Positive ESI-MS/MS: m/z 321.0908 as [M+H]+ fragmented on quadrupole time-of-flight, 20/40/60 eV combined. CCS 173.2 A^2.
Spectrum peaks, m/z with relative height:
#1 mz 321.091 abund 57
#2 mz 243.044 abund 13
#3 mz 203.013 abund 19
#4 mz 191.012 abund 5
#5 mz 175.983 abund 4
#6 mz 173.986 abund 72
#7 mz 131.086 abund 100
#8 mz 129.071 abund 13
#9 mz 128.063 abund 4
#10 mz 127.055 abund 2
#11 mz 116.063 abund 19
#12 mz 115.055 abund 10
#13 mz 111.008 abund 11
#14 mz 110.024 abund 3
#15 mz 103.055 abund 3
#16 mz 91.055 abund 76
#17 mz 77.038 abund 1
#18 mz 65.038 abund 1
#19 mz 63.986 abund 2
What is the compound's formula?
C15H16N2O4S
Canonical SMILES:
NS(=O)(=O)c1ccc(C(=O)N2CCCC2c2ccccc2)o1
Identify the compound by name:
5-(2-phenylpyrrolidine-1-carbonyl)furan-2-sulfonamide
